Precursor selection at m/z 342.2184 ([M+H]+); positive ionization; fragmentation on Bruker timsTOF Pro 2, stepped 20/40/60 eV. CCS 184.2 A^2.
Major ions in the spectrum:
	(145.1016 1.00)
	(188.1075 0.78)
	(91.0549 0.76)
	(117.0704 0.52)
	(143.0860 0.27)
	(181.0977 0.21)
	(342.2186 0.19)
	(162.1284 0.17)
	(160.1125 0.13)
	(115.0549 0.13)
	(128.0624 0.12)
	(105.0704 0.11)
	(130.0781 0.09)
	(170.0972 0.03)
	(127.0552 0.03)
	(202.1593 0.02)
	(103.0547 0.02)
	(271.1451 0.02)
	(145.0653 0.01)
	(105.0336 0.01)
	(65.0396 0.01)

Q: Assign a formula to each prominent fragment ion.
188.1075 C12H14NO+, 181.0977 C9H13N2O2+, 162.1284 C11H16N+, 160.1125 C11H14N+, 145.1016 C11H13+, 143.0860 C11H11+, 117.0704 C9H9+, 91.0549 C7H7+
Do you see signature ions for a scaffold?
91.0549 = benzyl/tropylium
Which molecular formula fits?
C20H27N3O2
Determine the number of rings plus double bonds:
9
Functional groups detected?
lactam, urea, benzene ring, pyrrolidine
Structural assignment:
O=C(NCC1CC(=O)N(C2CC2)C1)N1CCC(Cc2ccccc2)C1
